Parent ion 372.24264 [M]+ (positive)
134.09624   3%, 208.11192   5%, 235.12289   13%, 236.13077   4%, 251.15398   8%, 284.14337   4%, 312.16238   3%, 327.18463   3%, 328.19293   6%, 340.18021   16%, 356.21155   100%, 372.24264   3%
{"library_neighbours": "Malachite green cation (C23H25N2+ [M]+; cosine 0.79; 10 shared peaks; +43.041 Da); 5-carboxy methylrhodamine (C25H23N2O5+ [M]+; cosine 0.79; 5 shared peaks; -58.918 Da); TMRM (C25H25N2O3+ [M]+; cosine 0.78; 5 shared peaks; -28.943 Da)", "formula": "C25H30N3+", "precursor_ion": "C25H30N3+", "fragments": "356.21155 C24H26N3+; 328.19293 C23H24N2+; 312.16238 C22H20N2+; 284.14337 C21H18N+; 251.15398 C17H19N2+; 236.13077 C16H16N2+; 235.12289 C16H15N2+; 208.11192 C15H14N+", "smiles": "CN(C)c1ccc(C(=C2C=CC(=[N+](C)C)C=C2)c2ccc(N(C)C)cc2)cc1", "name": "Gentian violet cation", "instrument": "Orbitrap ID-X", "collision_energy": "NCE 75%"}
